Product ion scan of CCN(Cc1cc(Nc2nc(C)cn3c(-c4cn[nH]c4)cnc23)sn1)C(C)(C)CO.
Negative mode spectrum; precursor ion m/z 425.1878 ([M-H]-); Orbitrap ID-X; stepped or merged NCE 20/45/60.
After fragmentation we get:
Major | 425.1860 / 309.0789
Moderate | 323.0818 / 337.0972 / 65.0137 / 353.1287 / 268.0523
Minor | 81.9750 / 57.9749 / 351.1128
